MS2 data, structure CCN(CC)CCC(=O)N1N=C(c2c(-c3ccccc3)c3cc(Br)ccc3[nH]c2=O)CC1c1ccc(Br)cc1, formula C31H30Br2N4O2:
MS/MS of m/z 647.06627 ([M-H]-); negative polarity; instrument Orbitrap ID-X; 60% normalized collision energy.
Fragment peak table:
501.95499[6] C24H14Br2N3-
322.98138[7] C16H8BrN2O-
297.98663[2] C15H9BrNO-
78.91845[100] Br-
